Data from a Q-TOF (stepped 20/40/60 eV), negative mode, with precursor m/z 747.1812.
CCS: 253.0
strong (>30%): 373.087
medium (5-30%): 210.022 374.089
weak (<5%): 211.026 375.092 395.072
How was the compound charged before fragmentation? [2M-H]-. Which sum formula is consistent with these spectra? C18H18N2O5S. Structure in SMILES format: CCc1ccc(C(=O)O)cc1NS(=O)(=O)c1ccc2c(c1)CCC(=O)N2.
